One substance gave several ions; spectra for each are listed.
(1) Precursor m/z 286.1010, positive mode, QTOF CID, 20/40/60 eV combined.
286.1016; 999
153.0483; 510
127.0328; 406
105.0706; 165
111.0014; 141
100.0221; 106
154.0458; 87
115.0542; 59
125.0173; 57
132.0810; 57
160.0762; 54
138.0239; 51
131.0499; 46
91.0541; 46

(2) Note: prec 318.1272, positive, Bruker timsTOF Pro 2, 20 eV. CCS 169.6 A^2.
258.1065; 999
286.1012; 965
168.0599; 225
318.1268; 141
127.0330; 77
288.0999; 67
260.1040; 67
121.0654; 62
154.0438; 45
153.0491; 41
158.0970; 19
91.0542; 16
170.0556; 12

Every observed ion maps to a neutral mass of 317.1199 from 286.1010 as [M+H-CH3OH]+; 317.1199 from 318.1272 as [M+H]+.
{"formula": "C16H19N3O2S", "fragments": "from the [M+H]+ precursor, 286.1012 C15H16N3OS+, 258.1065 C14H16N3S+, 168.0599 C7H10N3S+, 127.0330 C5H7N2S+, 121.0654 C8H9O+", "smiles": "COC(C(=O)N1CCN(c2nccs2)CC1)c1ccccc1"}
